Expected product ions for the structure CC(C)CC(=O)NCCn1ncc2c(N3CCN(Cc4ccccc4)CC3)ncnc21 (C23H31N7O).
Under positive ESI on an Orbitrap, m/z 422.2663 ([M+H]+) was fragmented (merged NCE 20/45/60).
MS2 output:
30-100%: 91.0539 [C7H7+], 162.0773 [C7H8N5+], 295.1672 [C16H19N6+], 422.2659 [C23H32N7O+]
5-30%: 57.0697 [C4H9+], 128.1068 [C7H14NO+], 173.0209, 188.0931 [C9H10N5+], 205.1198 [C9H13N6+], 321.1828 [C18H21N6+], 338.2092 [C18H24N7+]
0-5%: 121.0508 [C5H5N4+], 175.1229 [C11H15N2+], 233.1653, 289.1767 [C14H21N6O+]
